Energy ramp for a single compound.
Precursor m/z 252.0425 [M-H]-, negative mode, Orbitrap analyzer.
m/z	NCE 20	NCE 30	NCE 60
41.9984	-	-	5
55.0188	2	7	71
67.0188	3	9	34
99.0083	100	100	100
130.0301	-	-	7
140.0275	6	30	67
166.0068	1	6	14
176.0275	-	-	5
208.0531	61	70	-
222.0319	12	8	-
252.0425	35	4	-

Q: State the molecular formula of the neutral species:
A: C12H12ClNO3
Q: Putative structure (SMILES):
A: Cc1ccc(Cl)cc1N1CC(C(=O)O)CC1=O
